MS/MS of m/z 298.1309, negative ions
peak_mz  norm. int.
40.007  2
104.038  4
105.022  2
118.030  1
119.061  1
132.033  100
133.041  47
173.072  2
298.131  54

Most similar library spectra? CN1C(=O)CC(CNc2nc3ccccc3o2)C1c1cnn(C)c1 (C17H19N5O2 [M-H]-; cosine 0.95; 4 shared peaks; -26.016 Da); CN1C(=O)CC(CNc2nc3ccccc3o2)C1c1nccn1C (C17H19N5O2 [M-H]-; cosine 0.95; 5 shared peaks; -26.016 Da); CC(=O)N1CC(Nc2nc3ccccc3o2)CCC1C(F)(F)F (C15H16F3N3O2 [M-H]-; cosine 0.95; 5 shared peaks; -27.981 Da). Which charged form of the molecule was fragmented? [M-H]-. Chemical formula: C15H17N5O2. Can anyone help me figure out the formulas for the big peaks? 133.041 C7H5N2O-, 132.033 C7H4N2O-, 104.038 C6H4N2-. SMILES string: C(OC)c1nc2n(n1)CC(Nc1nc3ccccc3o1)CC2. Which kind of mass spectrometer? Orbitrap ID-X, MSn scans merged into one pseudo-MS2. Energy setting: merged NCE 20/40/45/60.
